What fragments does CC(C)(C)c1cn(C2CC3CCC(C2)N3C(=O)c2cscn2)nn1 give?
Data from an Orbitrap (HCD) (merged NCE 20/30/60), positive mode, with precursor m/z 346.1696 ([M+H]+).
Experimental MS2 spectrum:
68.0495  4%,
91.0544  6%,
93.0697  23%,
111.9855  100%,
129.0115  38%,
221.0745  90%,
318.1639  13%,
346.1694  69%
